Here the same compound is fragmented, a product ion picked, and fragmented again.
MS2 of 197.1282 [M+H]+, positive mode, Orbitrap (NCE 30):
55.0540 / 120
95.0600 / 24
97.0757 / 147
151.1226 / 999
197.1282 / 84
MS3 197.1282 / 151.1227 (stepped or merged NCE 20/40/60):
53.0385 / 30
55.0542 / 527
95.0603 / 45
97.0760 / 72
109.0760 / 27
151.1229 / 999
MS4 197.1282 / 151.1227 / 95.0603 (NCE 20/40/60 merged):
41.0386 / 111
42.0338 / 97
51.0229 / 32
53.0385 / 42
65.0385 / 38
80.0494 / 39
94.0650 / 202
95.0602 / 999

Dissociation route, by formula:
C10H17N2O2+, minus CH2O2 gives C9H15N2+, minus C4H8 gives C5H7N2+
Question: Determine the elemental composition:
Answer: C10H16N2O2
Question: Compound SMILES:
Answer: Cc1cc(C)n(C(C(=O)O)C(C)C)n1
